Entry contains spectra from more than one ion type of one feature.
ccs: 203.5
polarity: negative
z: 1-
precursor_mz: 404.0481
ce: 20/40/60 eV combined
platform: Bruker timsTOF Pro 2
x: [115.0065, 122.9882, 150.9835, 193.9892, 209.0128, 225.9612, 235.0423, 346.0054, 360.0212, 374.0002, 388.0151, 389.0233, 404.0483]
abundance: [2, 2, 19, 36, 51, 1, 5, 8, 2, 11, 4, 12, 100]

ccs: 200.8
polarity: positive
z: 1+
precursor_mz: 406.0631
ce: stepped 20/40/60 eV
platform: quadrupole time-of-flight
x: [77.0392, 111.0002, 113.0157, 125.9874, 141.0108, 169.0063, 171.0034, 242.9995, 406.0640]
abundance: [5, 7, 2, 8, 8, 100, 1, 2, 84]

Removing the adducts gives 405.0554 from 404.0481 as [M-H]-, 405.0558 from 406.0631 as [M+H]+.
{"formula": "C18H16ClN3O4S", "fragments": "from the [M+H]+ precursor, 141.0108 C7H6ClO+; 111.0002 C6H4Cl+; 77.0392 C6H5+", "smiles": "COc1ccc(C(=O)Nc2nc(-c3ccc(OC)c(OC)c3)ns2)cc1Cl"}
